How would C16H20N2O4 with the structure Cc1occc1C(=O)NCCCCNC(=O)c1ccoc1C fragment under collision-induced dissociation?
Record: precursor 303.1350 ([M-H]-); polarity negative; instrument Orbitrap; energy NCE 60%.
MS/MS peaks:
Tall | 41.998 [CNO-] / 81.034 [C5H5O-] / 124.040 [C6H6NO2-]
Medium | 82.030 [C4H4NO-]
